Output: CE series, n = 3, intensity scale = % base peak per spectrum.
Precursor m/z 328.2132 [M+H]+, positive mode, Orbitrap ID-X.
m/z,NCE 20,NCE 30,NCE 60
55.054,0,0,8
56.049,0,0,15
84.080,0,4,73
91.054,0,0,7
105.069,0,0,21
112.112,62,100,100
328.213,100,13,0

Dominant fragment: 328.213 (C18H26N5O+) at low energy, 112.112 (C7H14N+) at high energy.
- Note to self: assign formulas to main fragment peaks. 112.112 C7H14N+; 105.069 C8H9+; 84.080 C5H10N+; 56.049 C3H6N+
- Assigned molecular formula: C18H25N5O
- What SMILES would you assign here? c1ccccc1CCn1cc(C(=O)NC2CCCN(CC)C2)nn1
